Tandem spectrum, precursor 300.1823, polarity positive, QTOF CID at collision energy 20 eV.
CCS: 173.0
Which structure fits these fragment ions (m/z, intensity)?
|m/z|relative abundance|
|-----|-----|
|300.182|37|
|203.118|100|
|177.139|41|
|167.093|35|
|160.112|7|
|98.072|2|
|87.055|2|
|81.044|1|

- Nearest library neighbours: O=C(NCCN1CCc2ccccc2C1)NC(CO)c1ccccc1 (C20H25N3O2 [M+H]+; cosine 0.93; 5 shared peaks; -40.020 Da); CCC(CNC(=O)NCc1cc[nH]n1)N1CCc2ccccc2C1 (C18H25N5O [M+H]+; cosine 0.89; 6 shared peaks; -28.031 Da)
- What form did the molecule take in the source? [M+H]+
- Top-ranked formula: C16H21N5O
- Annotated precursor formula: C16H22N5O+
- Rings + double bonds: 9
- Tentative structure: O=C(NCCN1CCc2ccccc2C1)NCc1cc[nH]n1
